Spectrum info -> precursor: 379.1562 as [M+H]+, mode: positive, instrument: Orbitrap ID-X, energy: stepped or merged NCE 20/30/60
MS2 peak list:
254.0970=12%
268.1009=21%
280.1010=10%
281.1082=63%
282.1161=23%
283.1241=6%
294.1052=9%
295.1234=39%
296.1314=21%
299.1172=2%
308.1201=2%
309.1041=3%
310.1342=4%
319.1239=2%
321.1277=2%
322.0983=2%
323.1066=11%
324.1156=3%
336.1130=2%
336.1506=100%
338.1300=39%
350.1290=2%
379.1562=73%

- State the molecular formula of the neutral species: C24H18N4O
- Which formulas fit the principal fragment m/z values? 338.1300 C22H16N3O+; 336.1506 C23H18N3+; 323.1066 C21H13N3O+; 296.1314 C21H16N2+; 295.1234 C21H15N2+; 282.1161 C20H14N2+; 281.1082 C20H13N2+; 268.1009 C19H12N2+
- To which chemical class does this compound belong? Indoles and derivatives / Carbazoles
- Structure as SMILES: Cn1c2ccccc2c2c3c(c4c5ccccc5n(CCC#N)c4c21)CNC3=O
